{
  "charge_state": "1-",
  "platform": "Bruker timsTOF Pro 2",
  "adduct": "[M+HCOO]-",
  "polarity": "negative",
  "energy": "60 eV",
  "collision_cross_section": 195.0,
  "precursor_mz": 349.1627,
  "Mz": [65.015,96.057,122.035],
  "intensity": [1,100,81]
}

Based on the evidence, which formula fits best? C14H20N6O2. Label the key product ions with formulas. 122.035 C5H4N3O-, 96.057 C4H6N3-. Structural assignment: Cc1cc(NC(=O)NCC2CC(=O)N(C)C2)nn1CCC#N.
